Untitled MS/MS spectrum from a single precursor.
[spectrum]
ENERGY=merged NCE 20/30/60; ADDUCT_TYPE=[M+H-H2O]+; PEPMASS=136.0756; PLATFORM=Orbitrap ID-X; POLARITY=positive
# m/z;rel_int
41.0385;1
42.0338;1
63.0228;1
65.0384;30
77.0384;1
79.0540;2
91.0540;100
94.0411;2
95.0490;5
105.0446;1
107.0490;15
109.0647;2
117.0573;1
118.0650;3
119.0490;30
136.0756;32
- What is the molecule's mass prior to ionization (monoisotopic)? 153.0790
- Any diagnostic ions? 91.0540 = benzyl/tropylium
- Formula: C8H11NO2
- Ring/double-bond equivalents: 4
- Any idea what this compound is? Octopamine
- SMILES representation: NCC(O)c1ccc(O)cc1
